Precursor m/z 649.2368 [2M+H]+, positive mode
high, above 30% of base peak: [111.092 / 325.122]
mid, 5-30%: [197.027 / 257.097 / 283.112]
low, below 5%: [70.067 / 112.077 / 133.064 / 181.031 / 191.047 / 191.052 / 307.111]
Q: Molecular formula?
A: C15H20N2O4S
Q: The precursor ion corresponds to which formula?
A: C30H41N4O8S2+
Q: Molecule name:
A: 1-(3,4-dihydro-2H-1-benzopyran-6-sulfonyl)-7-methyl-1,4-diazepan-5-one
Q: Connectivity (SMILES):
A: C1CCc2cc(S(=O)(=O)N3CCNC(=O)CC3C)ccc2O1
Q: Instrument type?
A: Bruker timsTOF Pro 2
Q: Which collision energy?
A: 40 eV
Q: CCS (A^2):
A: 247.9
